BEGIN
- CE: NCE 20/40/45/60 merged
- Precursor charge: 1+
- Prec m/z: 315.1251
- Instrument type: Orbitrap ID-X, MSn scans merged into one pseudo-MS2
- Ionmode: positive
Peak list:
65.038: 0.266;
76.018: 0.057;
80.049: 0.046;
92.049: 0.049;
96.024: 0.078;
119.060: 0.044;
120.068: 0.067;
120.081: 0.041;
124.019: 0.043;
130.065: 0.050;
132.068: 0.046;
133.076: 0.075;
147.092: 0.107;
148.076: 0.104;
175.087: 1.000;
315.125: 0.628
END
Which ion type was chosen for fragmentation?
[M+H]+
Possible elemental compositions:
C16H15FN4O2 (-0.3 ppm), C10H23ClN4O3S (-0.4 ppm), C12H24Cl2N2O3 (+4.5 ppm), C13H21F3O3S (+4.7 ppm); 24 CHNOPSFCl formulas within 5 ppm
Determine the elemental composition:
C16H15FN4O2
Annotated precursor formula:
C16H16FN4O2+
Fragment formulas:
175.087 C10H11N2O+, 147.092 C9H11N2+, 133.076 C8H9N2+, 120.068 C7H8N2+, 96.024 C5H3FN+
Any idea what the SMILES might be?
c1(F)cncc(C(=O)NCc2cncc(N3CCCC3=O)c2)c1
